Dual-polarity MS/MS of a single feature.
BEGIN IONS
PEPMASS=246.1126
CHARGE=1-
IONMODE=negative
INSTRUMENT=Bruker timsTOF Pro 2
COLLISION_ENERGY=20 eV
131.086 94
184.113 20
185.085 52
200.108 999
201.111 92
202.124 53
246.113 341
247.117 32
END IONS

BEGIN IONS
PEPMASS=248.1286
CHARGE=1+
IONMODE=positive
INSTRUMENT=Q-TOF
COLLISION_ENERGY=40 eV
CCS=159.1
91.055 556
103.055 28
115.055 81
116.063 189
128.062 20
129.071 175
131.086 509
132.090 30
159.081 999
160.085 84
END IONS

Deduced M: 247.1199 from 246.1126 as [M-H]-, 247.1213 from 248.1286 as [M+H]+.
1. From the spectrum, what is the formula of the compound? C14H17NO3
2. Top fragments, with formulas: from the [M-H]- precursor, 202.124 C13H16NO-, 200.108 C13H14NO-, 185.085 C12H11NO-, 131.086 C10H11-
3. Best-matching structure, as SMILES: CN(CC(=O)O)C(=O)c1ccc2c(c1)CCCC2
